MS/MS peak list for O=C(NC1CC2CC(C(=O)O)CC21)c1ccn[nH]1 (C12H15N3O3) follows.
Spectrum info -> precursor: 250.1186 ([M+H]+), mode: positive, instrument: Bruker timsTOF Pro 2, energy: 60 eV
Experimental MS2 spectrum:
77.0390|93 / 79.0548|2 / 91.0546|65 / 93.0706|12 / 95.0244|100
CCS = 159.6
